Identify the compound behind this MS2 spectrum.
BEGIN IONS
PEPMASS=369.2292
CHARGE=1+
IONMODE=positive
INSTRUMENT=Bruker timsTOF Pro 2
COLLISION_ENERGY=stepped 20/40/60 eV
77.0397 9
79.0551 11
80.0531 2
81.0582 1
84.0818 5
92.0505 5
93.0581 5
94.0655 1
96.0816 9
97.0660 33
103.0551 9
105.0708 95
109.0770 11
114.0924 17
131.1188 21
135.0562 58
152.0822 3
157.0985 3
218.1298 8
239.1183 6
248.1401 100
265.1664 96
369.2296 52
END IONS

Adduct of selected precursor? [M+H]+
Neutral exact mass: 368.2212
Identify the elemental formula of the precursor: C21H29N4O2+
Major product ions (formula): 265.1664 C13H21N4O2+; 248.1401 C13H18N3O2+; 135.0562 C7H7N2O+; 131.1188 C6H15N2O+; 114.0924 C6H12NO+; 109.0770 C6H9N2+; 105.0708 C8H9+; 97.0660 C6H9O+
Q: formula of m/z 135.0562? C7H7N2O+
The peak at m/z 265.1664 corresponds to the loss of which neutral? C8H8
Which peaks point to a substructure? 77.0397 = phenyl
What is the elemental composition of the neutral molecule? C21H28N4O2
double_bond_equivalents: 10
Functional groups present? secondary amine; urea; benzene ring; pyridine
Top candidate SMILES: CC(NC1(CNC(=O)NCc2cccnc2)CCOCC1)c1ccccc1
